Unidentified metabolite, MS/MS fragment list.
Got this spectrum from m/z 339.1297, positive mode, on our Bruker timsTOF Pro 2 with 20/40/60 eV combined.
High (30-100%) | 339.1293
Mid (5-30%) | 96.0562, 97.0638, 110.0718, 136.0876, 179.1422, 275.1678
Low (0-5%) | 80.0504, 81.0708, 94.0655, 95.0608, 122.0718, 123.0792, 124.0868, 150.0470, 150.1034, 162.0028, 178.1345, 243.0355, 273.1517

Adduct [M+H]+ -> M = 339.1297 - 1.0073 = 338.1224 Da
Got 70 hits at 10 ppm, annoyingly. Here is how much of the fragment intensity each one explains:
C12H20F2N4O3S 0.0 ppm, 100%
C13H24FN2O3PS -1.5 ppm, 100%
C16H23N2O2PS +1.9 ppm, 100%
C15H19FN4O2S +3.4 ppm, 100%
C15H19FN4O2S or C12H20F2N4O3S? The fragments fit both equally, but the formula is C15H19FN4O2S (+3.4 ppm, RDBE 8).
Formulas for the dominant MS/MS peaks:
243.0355 C8H8FN4O2S+, loss of C7H12
122.0718 C6H8N3+, loss of C9H12FNO2S
110.0718 C5H8N3+, loss of C10H12FNO2S
Substructures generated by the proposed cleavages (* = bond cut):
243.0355 *c1cc(NS(=O)(=O)c2cncc(F)c2)n[nH]1
The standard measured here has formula C15H19FN4O2S and structure O=S(=O)(Nc1cc(C2CCCCCC2)[nH]n1)c1cncc(F)c1.
